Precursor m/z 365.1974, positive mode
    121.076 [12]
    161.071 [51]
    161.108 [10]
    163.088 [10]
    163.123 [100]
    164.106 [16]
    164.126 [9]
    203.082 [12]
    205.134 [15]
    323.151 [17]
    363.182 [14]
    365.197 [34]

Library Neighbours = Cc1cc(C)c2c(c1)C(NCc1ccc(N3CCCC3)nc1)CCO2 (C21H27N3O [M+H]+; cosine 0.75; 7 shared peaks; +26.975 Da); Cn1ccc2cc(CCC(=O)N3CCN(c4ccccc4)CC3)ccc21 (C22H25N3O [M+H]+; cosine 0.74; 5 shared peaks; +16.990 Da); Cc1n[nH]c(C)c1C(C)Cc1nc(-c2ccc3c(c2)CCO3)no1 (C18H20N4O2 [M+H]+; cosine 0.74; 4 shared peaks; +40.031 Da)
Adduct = [M+H]+
Neutral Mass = 364.1899
Formula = C21H24N4O2
Rdbe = 12
Smiles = Cc1[nH]c(=O)c(C#N)c(C)c1CCC(=O)Nc1cccc(N2CCCC2)c1
Name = 3-(5-cyano-2,4-dimethyl-6-oxo-1,6-dihydropyridin-3-yl)-N-[3-(pyrrolidin-1-yl)phenyl]propanamide
Instrument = Bruker timsTOF Pro 2
Collision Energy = 40 eV
Ccs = 177.9
